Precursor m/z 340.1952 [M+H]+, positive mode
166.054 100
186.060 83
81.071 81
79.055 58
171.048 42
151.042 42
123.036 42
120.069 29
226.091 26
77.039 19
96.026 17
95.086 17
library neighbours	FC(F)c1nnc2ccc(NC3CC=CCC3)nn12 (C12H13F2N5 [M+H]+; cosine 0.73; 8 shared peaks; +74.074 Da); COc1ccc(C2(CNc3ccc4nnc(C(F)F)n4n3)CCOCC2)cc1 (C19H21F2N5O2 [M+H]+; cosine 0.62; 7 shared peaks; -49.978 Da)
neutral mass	339.1871
formula	C16H23F2N5O
precursor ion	C16H24F2N5O+
name	N-(2,2-diethyl-3-methoxy-4-methylcyclobutyl)-3-(difluoromethyl)-[1,2,4]triazolo[4,3-b]pyridazin-6-amine
smiles	CCC1(CC)C(Nc2ccc3nnc(C(F)F)n3n2)C(C)C1OC
instrument	Bruker timsTOF Pro 2
collision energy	60 eV
ccs	181.4
